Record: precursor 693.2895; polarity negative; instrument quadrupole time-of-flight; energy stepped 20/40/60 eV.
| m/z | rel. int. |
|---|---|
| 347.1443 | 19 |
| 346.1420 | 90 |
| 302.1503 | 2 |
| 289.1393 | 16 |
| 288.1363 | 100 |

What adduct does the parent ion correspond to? [2M-H]-
Exact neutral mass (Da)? 347.1481
Assigned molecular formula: C17H21N3O5
Major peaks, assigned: 346.1420 C17H20N3O5-, 288.1363 C15H18N3O3-
Connectivity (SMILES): O=C(c1ccc(OCC(=O)O)cc1)N1CCCC(N2CCNC2=O)C1
Which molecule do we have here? 2-{4-[3-(2-oxoimidazolidin-1-yl)piperidine-1-carbonyl]phenoxy}acetic acid
